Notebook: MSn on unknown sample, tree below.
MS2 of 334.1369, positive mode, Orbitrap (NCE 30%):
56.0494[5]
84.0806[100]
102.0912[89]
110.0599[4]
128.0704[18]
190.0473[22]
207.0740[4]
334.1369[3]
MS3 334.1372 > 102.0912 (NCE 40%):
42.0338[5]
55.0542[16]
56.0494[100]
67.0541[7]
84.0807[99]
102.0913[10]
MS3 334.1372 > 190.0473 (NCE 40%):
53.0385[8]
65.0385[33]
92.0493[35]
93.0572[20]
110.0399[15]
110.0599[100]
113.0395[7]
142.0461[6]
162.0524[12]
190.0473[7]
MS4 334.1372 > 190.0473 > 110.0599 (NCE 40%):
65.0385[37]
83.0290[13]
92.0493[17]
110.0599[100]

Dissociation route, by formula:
C14H19F3N3O3+ -(C9H7F3N2O2)-> C5H12NO+
C14H19F3N3O3+ -(C6H12N2O2)-> C8H7F3NO+
1. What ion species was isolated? [M+H]+
2. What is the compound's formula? C14H18F3N3O3
3. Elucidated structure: O=C(NCc1cccnc1OCC(F)(F)F)N1CCCC(O)C1
4. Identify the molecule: 3-hydroxy-N-{[2-(2,2,2-trifluoroethoxy)pyridin-3-yl]methyl}piperidine-1-carboxamide
